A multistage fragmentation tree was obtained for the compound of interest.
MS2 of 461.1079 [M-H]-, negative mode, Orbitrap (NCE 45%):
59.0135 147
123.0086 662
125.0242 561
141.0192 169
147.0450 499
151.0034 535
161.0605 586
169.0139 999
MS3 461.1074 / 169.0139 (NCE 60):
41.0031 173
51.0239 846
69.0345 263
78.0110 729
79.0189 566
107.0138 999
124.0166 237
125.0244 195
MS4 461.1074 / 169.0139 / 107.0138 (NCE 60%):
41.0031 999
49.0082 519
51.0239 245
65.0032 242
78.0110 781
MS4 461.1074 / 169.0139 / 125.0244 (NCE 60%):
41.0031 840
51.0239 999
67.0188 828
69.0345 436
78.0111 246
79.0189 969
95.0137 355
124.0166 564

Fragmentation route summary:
C22H21O11-, minus C15H16O6 gives C7H5O5-, minus CH2O3 gives C6H3O2-
C22H21O11-, minus C15H16O6 gives C7H5O5-, minus CO2 gives C6H5O3-
- Molecular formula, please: C22H22O11
- Chemical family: Phenylpropanoids and polyketides / Tannins
- Output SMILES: O=C(C=Cc1ccccc1)OCC1OC(OC(=O)c2cc(O)c(O)c(O)c2)C(O)C(O)C1O
- Which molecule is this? 1-O-Galloyl-6-O-cinnamoylglucose
